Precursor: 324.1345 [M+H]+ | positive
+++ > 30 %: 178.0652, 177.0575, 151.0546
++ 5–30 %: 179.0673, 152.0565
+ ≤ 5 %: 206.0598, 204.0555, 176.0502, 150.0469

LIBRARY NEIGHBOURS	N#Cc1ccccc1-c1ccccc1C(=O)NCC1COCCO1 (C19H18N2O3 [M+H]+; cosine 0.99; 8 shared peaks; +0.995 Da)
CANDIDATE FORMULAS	C18H17N3O3 (+0.7 ppm), C15H18FN3O4 (-2.8 ppm), C18H20ClF2N (+6.2 ppm), C8H18ClF4N7 (+7.4 ppm); 44 CHNOPSFCl formulas within 10 ppm
FORMULA	C18H17N3O3
FRAGMENTS	178.0652 C13H8N+, 177.0575 C13H7N+, 151.0546 C12H7+
SMILES	CNC(=O)C(O)CNC(=O)c1ccccc1-c1ccccc1C#N
NAME	3-({2'-cyano-[1,1'-biphenyl]-2-yl}formamido)-2-hydroxy-N-methylpropanamide
INSTRUMENT	Bruker timsTOF Pro 2
COLLISION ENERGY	60 eV
CCS	170.3
